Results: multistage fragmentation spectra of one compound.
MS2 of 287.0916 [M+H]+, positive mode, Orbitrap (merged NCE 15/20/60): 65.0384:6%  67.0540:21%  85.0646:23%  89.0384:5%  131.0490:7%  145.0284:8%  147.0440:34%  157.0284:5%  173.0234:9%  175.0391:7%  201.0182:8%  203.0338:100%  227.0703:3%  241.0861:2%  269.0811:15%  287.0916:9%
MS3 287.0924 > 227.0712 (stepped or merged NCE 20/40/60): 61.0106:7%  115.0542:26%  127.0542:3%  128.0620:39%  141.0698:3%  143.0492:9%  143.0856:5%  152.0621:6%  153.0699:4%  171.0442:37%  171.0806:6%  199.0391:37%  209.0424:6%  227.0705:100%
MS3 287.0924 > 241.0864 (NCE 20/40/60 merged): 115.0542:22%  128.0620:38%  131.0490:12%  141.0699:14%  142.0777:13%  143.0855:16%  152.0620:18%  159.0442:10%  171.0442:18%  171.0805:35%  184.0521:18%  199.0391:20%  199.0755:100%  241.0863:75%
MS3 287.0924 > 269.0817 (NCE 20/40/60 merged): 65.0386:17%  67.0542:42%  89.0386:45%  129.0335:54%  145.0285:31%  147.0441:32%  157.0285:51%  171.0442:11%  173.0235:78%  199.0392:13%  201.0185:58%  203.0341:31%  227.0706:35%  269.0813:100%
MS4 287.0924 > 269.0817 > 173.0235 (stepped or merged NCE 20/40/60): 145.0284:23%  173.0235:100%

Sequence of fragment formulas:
C16H15O5+ -(C2H4O2)-> C14H11O3+
C16H15O5+ -(CH2O2)-> C15H13O3+
C16H15O5+ -(H2O)-> C16H13O4+ -(C6H8O)-> C10H5O3+
Composition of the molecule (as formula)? C16H14O5. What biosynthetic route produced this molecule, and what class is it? Shikimates and Phenylpropanoids / Coumarins. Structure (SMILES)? CC1(C)OC1COc1c2occc2cc2ccc(=O)oc12. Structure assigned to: Heraclenin.
